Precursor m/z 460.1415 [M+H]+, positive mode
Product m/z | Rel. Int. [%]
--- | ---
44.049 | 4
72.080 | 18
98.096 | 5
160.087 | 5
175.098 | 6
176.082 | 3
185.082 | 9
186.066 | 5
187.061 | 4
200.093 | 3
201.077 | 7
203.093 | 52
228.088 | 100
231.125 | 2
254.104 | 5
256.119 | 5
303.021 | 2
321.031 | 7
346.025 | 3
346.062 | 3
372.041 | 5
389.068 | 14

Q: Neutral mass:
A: 459.1341
Q: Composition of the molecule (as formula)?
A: C21H23Cl2N7O
Q: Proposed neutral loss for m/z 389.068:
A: C4H9N
Q: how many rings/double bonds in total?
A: 13
Q: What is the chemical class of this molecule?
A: Diazinanes / Piperazines
Q: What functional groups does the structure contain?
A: tertiary amine; aniline nitrogen; benzene ring; piperazine; pyrimidine; aryl chloride
Q: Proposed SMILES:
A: CCN1CCN(c2ncc(-c3cc(=O)nc(Nc4cc(Cl)cc(Cl)c4)[nH]3)c(C)n2)CC1
Q: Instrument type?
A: Orbitrap ID-X
Q: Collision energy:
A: 60% (normalized)
